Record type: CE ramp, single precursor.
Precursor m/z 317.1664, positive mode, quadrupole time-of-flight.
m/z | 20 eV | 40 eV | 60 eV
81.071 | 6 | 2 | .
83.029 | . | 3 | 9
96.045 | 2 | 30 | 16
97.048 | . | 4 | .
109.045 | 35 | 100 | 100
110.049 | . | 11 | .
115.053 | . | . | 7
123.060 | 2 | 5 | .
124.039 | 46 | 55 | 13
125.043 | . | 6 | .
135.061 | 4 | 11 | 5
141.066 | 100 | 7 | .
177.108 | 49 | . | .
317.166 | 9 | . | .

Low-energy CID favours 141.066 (C6H9N2O2+), whereas high-energy CID favours 109.045 (C7H6F+).
1. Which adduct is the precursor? [M+H]+
2. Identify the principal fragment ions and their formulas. 177.108 C12H14F+, 141.066 C6H9N2O2+, 135.061 C9H8F+, 124.039 C6H6NO2+, 109.045 C7H6F+, 96.045 C5H6NO+
3. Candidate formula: C18H21FN2O2
4. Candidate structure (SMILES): Cc1cc(CC(=O)NC(c2ccccc2F)C2CCCC2)no1
